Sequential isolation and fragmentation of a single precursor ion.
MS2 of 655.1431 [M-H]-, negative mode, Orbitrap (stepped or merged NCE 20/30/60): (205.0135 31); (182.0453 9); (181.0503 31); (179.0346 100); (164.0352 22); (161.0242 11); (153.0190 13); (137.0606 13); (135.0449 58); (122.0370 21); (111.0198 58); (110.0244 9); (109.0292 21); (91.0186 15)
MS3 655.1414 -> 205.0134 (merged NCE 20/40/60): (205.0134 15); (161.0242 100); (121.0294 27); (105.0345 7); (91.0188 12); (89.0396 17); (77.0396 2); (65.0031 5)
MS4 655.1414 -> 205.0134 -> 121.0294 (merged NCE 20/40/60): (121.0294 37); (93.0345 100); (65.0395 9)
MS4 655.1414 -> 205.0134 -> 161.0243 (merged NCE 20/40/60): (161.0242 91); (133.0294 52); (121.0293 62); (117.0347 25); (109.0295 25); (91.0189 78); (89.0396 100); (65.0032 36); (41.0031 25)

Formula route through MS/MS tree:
C30H27N2O15- -(C20H22N2O10)-> C10H5O5- -(C3O3)-> C7H5O2-
C30H27N2O15- -(C20H22N2O10)-> C10H5O5- -(CO2)-> C9H5O3-
- Which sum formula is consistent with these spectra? C30H28N2O15
- Molecular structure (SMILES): C=C(Oc1cc(C(=O)OCC2OC(n3ccc(=O)[nH]c3=O)C(OC(C)=O)C2OC(=O)c2c(C)cc(O)cc2OC)ccc1O)C(=O)O
